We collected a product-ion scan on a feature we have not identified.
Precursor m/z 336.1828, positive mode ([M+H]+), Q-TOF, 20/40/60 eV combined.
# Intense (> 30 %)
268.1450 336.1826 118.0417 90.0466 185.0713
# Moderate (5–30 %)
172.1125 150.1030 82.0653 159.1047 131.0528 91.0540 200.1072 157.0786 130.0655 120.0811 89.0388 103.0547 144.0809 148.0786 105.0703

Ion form [M+H]+; neutral M computed as 336.1828 - 1.0073 = 335.1755.
10 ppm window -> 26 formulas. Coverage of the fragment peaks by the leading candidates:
C16H22FN5O2 -0.7 ppm, 71%
C11H23ClFN9 +1.9 ppm, 87%
C19H21N5O +2.7 ppm, 93%
C16H25N5OS -7.3 ppm, 76%
C12H26N5O4P +9.8 ppm, 73%
Note: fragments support C19H21N5O best. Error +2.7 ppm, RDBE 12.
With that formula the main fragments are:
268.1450 C16H18N3O+, loss of C3H4N2
185.0713 C11H9N2O+, loss of C8H13N3
172.1125 C12H14N+, loss of C7H8N4O
150.1030 C8H12N3+, loss of C11H10N2O
118.0417 C6H4N3+, loss of C13H18N2O
90.0466 C7H6+, loss of C12H16N5O
82.0653 C5H8N+, loss of C14H14N4O
This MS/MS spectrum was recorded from O=C(c1ccc(Cn2ccnc2)cc1)N1CCCC1Cn1cccn1, which has the formula C19H21N5O.
